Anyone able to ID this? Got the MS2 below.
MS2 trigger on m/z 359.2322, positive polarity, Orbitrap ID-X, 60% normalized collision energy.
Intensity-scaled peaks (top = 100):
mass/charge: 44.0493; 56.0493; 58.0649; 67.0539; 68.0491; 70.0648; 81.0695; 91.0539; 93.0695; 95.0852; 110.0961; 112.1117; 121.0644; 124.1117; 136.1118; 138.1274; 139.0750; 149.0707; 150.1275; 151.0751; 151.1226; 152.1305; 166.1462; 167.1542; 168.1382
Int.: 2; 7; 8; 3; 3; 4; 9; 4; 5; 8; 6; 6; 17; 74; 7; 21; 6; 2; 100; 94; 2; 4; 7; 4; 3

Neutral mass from [M+H]+: 359.2322 - 1.0073 = 358.2249 Da.
Considering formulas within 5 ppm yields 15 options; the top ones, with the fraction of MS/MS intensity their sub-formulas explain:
C16H31ClN6O +0.4 ppm, 98%
C15H31N6O2P +0.9 ppm, 100%
C21H30N2O3 -2.0 ppm, 100%
C14H27FN8O2 +2.3 ppm, 100%
Fragment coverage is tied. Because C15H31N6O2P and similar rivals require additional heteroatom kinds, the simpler C21H30N2O3 is chosen (-2.0 ppm; RDBE 8).
Product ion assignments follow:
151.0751 C9H11O2+, loss of C12H20N2O
150.1275 C10H16N+, loss of C11H15NO3
138.1274 C9H16N+, loss of C12H15NO3
124.1117 C8H14N+, loss of C13H17NO3
121.0644 C8H9O+, loss of C13H22N2O2; methoxybenzyl
95.0852 C7H11+, loss of C14H20N2O3
81.0695 C6H9+, loss of C15H22N2O3
Fragmentation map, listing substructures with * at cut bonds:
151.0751 *Cc1ccc(OC)cc1OC
150.1275 *CC(C*)N1CC2CCCC2C1
124.1117 *C(*)N1CC2CCCC2C1
95.0852 *CC1CCCC1C*
We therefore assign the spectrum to C(=O)(CCc1ccc(OC)cc1OC)N1CC(N2CC3CCCC3C2)C1, a compound of formula C21H30N2O3.
